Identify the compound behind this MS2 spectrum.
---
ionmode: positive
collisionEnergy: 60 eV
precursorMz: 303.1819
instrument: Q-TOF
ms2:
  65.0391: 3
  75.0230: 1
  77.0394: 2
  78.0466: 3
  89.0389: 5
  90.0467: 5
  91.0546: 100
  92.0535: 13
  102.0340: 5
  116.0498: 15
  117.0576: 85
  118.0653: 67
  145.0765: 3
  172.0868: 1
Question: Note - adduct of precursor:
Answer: [M+H]+
Question: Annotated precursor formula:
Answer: C16H23N4O2+
Question: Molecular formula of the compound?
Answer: C16H22N4O2
Question: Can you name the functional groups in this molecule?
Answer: secondary amine; benzene ring
Question: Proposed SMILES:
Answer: CCOC1COCC1NCc1ccc(-n2cncn2)c(C)c1
